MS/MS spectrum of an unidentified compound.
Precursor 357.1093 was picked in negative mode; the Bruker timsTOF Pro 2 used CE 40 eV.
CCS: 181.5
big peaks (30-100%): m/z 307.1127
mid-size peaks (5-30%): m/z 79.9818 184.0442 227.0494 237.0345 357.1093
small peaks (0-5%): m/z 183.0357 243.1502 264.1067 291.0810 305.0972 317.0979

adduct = [M-H]-
formula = C16H20F2N2O3S
smiles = Cc1cc(S(N)(=O)=O)cc(C(=O)N2CCC3(C)C(C2)C3(F)F)c1C
